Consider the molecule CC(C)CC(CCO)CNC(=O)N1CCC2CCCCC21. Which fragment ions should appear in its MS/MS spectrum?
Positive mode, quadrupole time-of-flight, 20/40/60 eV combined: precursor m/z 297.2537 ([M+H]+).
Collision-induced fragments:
65.039 : 2 (C5H5+) / 67.055 : 24 (C5H7+) / 79.055 : 7 (C6H7+) / 81.070 : 12 (C6H9+) / 95.086 : 5 (C7H11+)
107.086 : 7 (C8H11+) / 109.102 : 41 (C8H13+) / 124.113 : 7 (C8H14N+) / 126.129 : 12 (C8H16N+) / 128.144 : 34 (C8H18N+)
152.108 : 100 (C9H14NO+) / 297.254 : 81 (C17H33N2O2+)
